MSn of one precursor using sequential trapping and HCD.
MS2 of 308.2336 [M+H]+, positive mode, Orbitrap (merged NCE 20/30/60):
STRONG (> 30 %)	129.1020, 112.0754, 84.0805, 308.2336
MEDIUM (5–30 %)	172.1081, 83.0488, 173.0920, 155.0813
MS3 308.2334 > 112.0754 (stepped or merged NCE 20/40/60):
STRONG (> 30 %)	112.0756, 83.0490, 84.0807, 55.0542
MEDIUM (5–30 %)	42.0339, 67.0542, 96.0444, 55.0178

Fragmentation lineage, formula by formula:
C17H30N3O2+ -(C11H20N2O)-> C6H10NO+
{"formula": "C17H29N3O2", "smiles": "CC1CN(C(=O)NC2CCC3CCCCC3C2)CC1C(N)=O"}
